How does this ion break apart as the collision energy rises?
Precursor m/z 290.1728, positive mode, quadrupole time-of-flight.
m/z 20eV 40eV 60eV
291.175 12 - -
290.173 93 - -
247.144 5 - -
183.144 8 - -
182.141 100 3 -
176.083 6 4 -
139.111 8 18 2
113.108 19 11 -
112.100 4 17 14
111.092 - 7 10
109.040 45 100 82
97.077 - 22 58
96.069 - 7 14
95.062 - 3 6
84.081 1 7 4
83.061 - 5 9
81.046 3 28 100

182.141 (C8H16N5+) dominates at low energy and 81.046 (C4H5N2+) at high energy.
Ion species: [M+H]+. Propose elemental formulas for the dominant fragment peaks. 182.141 C8H16N5+, 113.108 C6H13N2+, 112.100 C6H12N2+, 109.040 C5H5N2O+, 97.077 C5H9N2+, 96.069 C5H8N2+, 81.046 C4H5N2+. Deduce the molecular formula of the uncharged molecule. C13H19N7O. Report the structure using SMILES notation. CN(C)C1CN(C(=O)Cc2ncc[nH]2)CC1n1ccnn1.
